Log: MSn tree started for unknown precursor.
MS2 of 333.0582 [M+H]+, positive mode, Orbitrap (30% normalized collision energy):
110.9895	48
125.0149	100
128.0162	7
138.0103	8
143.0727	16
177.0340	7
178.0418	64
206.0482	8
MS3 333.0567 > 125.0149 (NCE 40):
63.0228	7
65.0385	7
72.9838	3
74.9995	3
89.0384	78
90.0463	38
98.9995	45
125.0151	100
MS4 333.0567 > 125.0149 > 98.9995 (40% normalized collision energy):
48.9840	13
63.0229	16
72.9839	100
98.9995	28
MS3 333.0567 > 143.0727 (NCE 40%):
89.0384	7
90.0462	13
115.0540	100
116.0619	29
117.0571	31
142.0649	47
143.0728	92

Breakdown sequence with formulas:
C15H14ClN4OS+ -(C8H8N4OS)-> C7H6Cl+ -(C2H2)-> C5H4Cl+
Predicted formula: C15H13ClN4OS. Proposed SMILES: O=C(NCc1cn(Cc2ccccc2Cl)nn1)c1cccs1.
